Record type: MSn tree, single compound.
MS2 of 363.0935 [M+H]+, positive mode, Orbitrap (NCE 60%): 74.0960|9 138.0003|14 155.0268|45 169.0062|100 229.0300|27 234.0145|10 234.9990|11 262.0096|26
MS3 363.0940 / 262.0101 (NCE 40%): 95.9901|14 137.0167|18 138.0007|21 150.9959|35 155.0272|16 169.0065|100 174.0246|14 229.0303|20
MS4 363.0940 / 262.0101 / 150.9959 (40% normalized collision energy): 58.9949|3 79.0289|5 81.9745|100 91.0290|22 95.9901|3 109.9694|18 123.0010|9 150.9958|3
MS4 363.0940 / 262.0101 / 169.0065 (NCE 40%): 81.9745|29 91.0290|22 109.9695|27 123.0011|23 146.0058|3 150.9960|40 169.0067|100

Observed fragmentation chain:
C16H19N4O2S2+, minus C5H11NO gives C11H8N3OS2+, minus C5H5NS gives C6H3N2OS+
formula: C16H18N4O2S2
smiles: CCN(CC)C(=O)Cn1nc(-c2cccs2)c2sc(C)nc2c1=O
